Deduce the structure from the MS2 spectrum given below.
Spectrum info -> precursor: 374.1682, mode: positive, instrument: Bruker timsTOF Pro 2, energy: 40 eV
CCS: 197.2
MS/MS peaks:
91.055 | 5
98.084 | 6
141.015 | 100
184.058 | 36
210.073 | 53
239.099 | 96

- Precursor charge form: [M+H]+
- Neutral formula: C20H21F2N3O2
- What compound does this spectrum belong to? N-benzyl-2-[4-(2,6-difluorobenzoyl)piperazin-1-yl]acetamide
- Structure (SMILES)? O=C(CN1CCN(C(=O)c2c(F)cccc2F)CC1)NCc1ccccc1
